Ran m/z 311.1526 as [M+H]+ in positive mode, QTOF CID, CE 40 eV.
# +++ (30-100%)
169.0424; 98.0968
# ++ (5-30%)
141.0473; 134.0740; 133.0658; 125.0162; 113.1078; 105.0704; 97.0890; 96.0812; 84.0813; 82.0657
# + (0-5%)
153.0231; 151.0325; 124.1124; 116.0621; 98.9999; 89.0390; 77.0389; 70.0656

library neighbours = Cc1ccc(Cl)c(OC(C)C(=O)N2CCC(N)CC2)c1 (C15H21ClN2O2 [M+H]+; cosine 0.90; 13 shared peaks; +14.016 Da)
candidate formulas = C16H23ClN2O2 (+1.7 ppm), C14H22N4O2S (-3.3 ppm), C15H28Cl2O2 (-4.2 ppm), C13H27ClN2O2S (-9.2 ppm), C14H22ClF3N2 (+9.6 ppm); 32 CHNOPSFCl formulas within 10 ppm
formula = C16H23ClN2O2
fragments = 169.0424 C9H10ClO+; 141.0473 C8H10Cl+; 125.0162 C7H6Cl+; 105.0704 C8H9+; 98.0968 C6H12N+; 97.0890 C6H11N+; 96.0812 C6H10N+; 82.0657 C5H8N+
diagnostic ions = 125.0162 = chlorobenzyl, 84.0813 = tetrahydropyridinium (piperidine type)
smiles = Cc1ccc(Cl)c(OC(C)C(=O)N2CCC(N)CC2C)c1
name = 1-(4-amino-2-methylpiperidin-1-yl)-2-(2-chloro-5-methylphenoxy)propan-1-one
